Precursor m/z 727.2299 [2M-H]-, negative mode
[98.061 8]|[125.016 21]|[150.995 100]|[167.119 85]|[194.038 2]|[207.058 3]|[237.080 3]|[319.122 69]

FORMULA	C18H21ClN2O4
PRECURSOR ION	C36H41Cl2N4O8-
FRAGMENTS	319.122 C17H20ClN2O2-, 167.119 C9H15N2O-, 150.995 C8H4ClO-
SMILES	O=C(Cc1cccc(Cl)c1)N1CCN(C(=O)C2(C(=O)O)CCC2)CC1
INSTRUMENT	Bruker timsTOF Pro 2
COLLISION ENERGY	60 eV
CCS	258.4
